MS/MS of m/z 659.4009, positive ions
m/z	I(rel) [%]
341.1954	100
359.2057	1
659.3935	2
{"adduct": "[2M+Na]+", "formula": "C17H26N4O2", "instrument": "Bruker timsTOF Pro 2", "collision_energy": "20 eV", "ccs": "265.1"}
